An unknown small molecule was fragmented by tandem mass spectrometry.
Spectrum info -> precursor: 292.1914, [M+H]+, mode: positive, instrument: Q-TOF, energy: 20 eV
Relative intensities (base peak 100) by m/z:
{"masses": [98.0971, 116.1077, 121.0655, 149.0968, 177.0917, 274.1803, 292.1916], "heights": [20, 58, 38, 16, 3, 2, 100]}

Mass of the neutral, [M+H]+ basis: 292.1914 - 1.0073 = 291.1841 Da
Within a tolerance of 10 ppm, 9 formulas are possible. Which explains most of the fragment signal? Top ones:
C10H25N7OS 0.0 ppm, 59%
C17H25NO3 +2.3 ppm, 100%
C12H26ClN5O +5.3 ppm, 61%
C11H26N5O2P +5.9 ppm, 59%
C10H22FN7O2 +7.6 ppm, 61%
Given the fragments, C17H25NO3 is the most plausible formula (+2.3 ppm; RDBE 6).
Fragment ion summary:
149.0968 C10H13O+, loss of C7H13NO2
121.0655 C8H9O+, loss of C9H17NO2; methoxybenzyl
116.1077 C6H14NO+, loss of C11H12O2
98.0971 C6H12N+, loss of C11H14O3
The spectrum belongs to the C17H25NO3 compound COc1ccc(CC(C)C(=O)N2CCC(O)CC2C)cc1.
